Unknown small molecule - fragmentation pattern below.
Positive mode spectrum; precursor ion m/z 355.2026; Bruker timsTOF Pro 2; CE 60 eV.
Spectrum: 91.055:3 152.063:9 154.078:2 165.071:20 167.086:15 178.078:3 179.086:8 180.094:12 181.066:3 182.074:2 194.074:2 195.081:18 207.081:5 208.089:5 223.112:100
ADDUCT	[M+H]+
FRAGMENTS	223.112 C16H15O+; 207.081 C15H11O+; 195.081 C14H11O+; 180.094 C14H12+; 179.086 C14H11+; 167.086 C13H11+; 165.071 C13H9+; 152.063 C12H8+
FORMULA	C21H26N2O3
GROUPS	alcohol; urea; benzene ring
NAME	3-(2-hydroxy-2-methylpropyl)-1-{[4-(2-methyl-2,3-dihydro-1-benzofuran-5-yl)phenyl]methyl}urea
SMILES	C(C)(C)(O)CNC(=O)NCc1ccc(-c2ccc3c(c2)CC(C)O3)cc1
